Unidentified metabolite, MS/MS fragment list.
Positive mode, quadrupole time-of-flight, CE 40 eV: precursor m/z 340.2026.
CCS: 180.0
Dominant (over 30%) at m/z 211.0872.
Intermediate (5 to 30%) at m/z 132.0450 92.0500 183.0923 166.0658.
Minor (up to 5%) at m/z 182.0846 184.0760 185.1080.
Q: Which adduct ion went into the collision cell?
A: [M+H]+
Q: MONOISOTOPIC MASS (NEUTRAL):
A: 339.1947
Q: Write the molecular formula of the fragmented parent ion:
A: C20H26N3O2+
Q: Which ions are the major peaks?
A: 211.0872 C13H11N2O+, 132.0450 C8H6NO+, 92.0500 C6H6N+
Q: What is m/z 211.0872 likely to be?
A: C13H11N2O+
Q: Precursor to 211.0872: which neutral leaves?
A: C7H15NO
Q: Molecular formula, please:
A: C20H25N3O2
Q: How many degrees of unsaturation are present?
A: 10
Q: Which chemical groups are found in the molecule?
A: amide; alcohol; aniline nitrogen; benzene ring; pyridine
Q: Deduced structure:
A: c1cccc(NCc2cccnc2)c1C(=O)NCC1CCCCC1O
